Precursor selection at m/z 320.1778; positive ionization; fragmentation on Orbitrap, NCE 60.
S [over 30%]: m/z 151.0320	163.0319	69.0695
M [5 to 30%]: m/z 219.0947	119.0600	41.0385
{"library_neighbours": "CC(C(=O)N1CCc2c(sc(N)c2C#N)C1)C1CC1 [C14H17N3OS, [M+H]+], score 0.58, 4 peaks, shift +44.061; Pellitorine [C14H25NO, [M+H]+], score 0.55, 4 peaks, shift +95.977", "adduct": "[M+H]+", "neutral_mass": "319.1718", "candidate_formulas": "C14H23F2N3O3 (-0.7 ppm), C18H26NO2P (+1.3 ppm), C9H24ClF2N7O (+2.0 ppm), C17H25N3OS (-4.1 ppm); 13 CHNOPSFCl formulas within 5 ppm", "formula": "C17H25N3OS", "smiles": "CCCCC(=O)NC(=S)Nc1ccccc1N1CCCCC1"}
